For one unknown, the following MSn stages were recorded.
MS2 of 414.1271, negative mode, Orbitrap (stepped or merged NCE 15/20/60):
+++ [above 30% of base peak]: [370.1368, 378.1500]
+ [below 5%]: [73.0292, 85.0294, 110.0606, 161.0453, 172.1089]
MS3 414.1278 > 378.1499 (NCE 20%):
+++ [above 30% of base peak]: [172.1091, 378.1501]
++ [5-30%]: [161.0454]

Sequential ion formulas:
C14H25ClN3O9- -(ClH)-> C14H24N3O9-
Which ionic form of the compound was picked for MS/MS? [M+Cl]-
Q: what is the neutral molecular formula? C14H25N3O9
Elucidated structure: CC1OC(OC2C(O)C(O)C(O)C(O)C2O)C(N)CC1N=C(N)C(=O)O
Identify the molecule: Kasuminl
Where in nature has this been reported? Streptomyces kasugaensis, Streptomyces celluloflavus
